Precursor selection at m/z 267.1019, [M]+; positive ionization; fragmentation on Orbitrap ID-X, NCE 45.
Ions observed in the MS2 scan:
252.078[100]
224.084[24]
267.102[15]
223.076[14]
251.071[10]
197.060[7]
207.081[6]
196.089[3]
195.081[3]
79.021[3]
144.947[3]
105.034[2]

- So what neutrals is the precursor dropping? CH3 (a methyl radical) to 252.078
- Best-fit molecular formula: C17H15O3+
- Ontology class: Phenylpropanoids and polyketides > Flavonoids > O-methylated flavonoids
- Putative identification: Dracorhodin
- Structure, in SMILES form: COc1c(C)c(O)cc2[o+]c(-c3ccccc3)ccc12
- Identify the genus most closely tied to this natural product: Calamus
